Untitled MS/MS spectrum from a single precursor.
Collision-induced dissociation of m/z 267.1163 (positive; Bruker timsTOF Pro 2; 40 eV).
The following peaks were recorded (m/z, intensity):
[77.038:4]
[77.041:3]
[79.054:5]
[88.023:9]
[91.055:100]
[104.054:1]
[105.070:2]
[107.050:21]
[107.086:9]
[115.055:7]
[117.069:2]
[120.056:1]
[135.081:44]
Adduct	[M+H]+
Formula	C13H18N2O2S
Smiles	CCOc1ccccc1CNC(=O)C1CSCN1
